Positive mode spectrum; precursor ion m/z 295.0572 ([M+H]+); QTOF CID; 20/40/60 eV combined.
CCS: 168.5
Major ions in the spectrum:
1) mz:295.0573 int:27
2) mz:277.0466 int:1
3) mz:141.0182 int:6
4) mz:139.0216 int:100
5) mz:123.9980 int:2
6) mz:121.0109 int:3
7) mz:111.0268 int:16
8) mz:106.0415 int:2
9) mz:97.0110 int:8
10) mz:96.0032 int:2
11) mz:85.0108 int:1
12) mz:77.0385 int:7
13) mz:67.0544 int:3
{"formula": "C13H14N2O2S2", "groups": "amide; thiophene; thiazole", "smiles": "s1ccc(CC)c1C(=O)Nc1nc2c(s1)COCC2", "name": "3-ethyl-N-{4H,6H,7H-pyrano[4,3-d][1,3]thiazol-2-yl}thiophene-2-carboxamide"}
